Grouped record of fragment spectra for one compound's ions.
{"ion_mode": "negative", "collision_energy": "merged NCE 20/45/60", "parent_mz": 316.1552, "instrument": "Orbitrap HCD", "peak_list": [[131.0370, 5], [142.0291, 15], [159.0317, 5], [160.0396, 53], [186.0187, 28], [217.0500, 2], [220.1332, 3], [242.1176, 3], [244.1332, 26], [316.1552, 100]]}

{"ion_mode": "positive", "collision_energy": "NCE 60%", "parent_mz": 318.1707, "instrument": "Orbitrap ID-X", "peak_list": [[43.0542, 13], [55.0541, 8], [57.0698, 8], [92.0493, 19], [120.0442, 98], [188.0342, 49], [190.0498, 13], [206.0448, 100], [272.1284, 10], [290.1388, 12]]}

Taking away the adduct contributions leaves 317.1625 from 316.1552 as [M-H]-, 317.1634 from 318.1707 as [M+H]+.
{"formula": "C18H23NO4", "fragments": "from the [M+H]+ precursor, 290.1388 C16H20NO4+, 206.0448 C10H8NO4+, 190.0498 C10H8NO3+, 188.0342 C10H6NO3+, 43.0542 C3H7+", "smiles": "CCCCCCn1c(=O)c(C(=O)OCC)c(O)c2ccccc21", "name": "Ethyl 1-hexyl-4-hydroxy-2-oxo-1,2-dihydro-3-quinolinecarboxylate"}
